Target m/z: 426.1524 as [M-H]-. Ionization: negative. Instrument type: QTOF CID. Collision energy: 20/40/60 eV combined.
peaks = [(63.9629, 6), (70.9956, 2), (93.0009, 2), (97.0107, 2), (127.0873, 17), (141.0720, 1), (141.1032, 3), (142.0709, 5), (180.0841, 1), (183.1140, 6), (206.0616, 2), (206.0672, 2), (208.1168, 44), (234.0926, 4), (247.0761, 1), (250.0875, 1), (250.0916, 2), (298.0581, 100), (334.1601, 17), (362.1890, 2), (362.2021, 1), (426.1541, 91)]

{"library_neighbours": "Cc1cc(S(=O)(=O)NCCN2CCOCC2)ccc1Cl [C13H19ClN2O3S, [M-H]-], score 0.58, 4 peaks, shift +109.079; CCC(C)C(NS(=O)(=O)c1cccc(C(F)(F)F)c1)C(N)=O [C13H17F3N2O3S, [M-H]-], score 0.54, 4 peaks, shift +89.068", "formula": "C19H29N3O4S2", "smiles": "CC(=O)N1CCN(C(=O)C(C)S(=O)(=O)Cc2csc(C3CCCCC3)n2)CC1", "name": "1-(4-acetylpiperazin-1-yl)-2-[(2-cyclohexyl-1,3-thiazol-4-yl)methanesulfonyl]propan-1-one"}
